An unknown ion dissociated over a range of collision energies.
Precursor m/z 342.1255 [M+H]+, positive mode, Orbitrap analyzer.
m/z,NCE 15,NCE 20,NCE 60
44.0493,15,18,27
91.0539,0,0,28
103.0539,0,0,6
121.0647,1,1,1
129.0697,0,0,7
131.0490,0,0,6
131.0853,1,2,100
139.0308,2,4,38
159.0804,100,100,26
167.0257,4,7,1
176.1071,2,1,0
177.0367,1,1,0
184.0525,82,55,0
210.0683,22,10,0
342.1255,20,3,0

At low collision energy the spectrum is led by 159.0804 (C11H11O+); at high energy, 131.0853 (C10H11+) takes over.
- Which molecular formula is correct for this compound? C20H20ClNO2
- Annotated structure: o1c(CC(C)NC(=O)CCc2cccc(Cl)c2)cc2ccccc12
